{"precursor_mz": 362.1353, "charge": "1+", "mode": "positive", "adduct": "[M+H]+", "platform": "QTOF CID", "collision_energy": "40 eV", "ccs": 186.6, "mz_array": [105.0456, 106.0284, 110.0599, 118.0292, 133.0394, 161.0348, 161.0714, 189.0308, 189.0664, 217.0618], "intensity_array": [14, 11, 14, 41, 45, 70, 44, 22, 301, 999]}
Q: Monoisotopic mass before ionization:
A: 361.1274
Q: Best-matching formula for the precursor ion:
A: C17H20N3O6+
Q: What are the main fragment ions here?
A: 217.0618 C11H9N2O3+, 189.0664 C10H9N2O2+, 161.0348 C8H5N2O2+
Q: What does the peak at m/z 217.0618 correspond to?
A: C11H9N2O3+
Q: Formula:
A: C17H19N3O6
Q: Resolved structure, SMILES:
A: c1(C(=O)N2CCOC(CC(=O)O)C2)ccc2c(=O)n(CC)c(=O)[nH]c2c1
